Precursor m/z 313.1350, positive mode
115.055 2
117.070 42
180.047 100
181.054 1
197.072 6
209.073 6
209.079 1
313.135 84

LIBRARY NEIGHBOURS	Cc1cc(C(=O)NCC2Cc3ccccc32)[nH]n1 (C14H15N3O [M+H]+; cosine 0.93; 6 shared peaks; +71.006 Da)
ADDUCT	[M+H-H2O]+
FORMULA	C18H19FN2O3
SMILES	CC(=O)Nc1ccc(F)c(C(=O)NCC(O)Cc2ccccc2)c1
NAME	5-acetamido-2-fluoro-N-(2-hydroxy-3-phenylpropyl)benzamide
INSTRUMENT	Bruker timsTOF Pro 2
COLLISION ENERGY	20 eV
CCS	169.5
